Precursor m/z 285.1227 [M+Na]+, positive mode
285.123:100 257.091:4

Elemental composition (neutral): C12H23O4P. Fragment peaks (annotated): 257.091 C10H19NaO4P+. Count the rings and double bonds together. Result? 2. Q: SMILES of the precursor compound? CCOP(=O)(CC(=O)C1CCCCC1)OCC. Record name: Diethyl (2-cyclohexyl-2-oxoethyl)phosphonate. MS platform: Orbitrap ID-X. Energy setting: NCE 20.
